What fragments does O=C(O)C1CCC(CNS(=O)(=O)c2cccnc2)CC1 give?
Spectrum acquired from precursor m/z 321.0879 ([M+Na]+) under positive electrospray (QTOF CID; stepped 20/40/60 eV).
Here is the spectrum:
Dominant [>30%]: m/z 76.018
Intermediate [5-30%]: m/z 139.137 239.019 287.014 321.090
CCS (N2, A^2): 173.1
